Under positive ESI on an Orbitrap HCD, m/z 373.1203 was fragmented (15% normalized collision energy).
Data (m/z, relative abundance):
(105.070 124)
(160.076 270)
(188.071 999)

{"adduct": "[M+H]+", "formula": "C19H20N2O4S", "fragments": "188.071 C11H10NO2+, 160.076 C10H10NO+, 105.070 C8H9+", "smiles": "Cc1ccccc1CS(=O)(=O)NC(=O)CN1CCc2ccccc2C1=O"}
